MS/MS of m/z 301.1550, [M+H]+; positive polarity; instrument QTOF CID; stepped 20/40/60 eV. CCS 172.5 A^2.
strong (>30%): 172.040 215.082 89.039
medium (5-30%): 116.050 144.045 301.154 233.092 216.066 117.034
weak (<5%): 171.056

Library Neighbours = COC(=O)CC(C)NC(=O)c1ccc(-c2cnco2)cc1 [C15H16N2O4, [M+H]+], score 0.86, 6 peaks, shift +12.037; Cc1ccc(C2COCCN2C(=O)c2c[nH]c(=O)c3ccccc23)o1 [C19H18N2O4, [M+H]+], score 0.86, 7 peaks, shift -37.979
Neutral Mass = 300.1474
Formula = C17H20N2O3
Fragments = 215.082 C12H11N2O2+, 172.040 C10H6NO2+, 144.045 C9H6NO+, 116.050 C8H6N+, 89.039 C7H5+
Groups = amide; benzene ring; morpholine
Smiles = CCC1(C)COCCN1C(=O)c1ccc(-c2cnco2)cc1
